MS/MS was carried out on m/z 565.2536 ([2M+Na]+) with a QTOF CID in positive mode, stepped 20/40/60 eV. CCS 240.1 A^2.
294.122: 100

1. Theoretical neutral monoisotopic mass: 271.1321
2. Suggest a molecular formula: C15H17N3O2
